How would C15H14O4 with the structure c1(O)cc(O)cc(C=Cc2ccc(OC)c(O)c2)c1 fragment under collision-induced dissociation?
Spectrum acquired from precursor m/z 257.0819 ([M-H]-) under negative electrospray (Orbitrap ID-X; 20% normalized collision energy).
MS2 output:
257.081, 100 | 242.058, 73 | 241.050, 96 | 224.047, 12 | 172.053, 5
